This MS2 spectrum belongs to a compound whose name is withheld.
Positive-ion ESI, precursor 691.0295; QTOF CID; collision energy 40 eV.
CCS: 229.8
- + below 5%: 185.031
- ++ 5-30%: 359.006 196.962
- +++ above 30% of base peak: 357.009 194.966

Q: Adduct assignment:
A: [2M+Na]+
Q: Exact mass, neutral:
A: 334.0194
Q: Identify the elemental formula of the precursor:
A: C26H20N8NaO6S4+
Q: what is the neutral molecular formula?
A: C13H10N4O3S2
Q: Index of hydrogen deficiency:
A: 11
Q: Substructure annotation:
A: thioether, benzene ring
Q: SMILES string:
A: Cc1nnc(SCc2nc(-c3ccc4c(c3)OCO4)no2)s1
